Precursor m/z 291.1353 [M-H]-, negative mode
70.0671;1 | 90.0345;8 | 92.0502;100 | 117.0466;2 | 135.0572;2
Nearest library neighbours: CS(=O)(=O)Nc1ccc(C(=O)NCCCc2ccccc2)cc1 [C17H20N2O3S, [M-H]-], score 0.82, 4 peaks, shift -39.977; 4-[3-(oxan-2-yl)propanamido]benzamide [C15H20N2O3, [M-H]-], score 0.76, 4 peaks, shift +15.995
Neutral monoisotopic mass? 292.1423
Which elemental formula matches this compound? C15H20N2O4
Assign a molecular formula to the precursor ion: C15H19N2O4-
Formula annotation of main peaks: 92.0502 C6H6N-, 90.0345 C6H4N-
Which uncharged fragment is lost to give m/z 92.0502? C9H13NO4
Inferred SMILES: CCC1(NC(=O)c2ccc(C(=O)O)c(C)n2)CCOCC1
Instrument: Bruker timsTOF Pro 2
Collision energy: 60 eV
CCS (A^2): 178.2
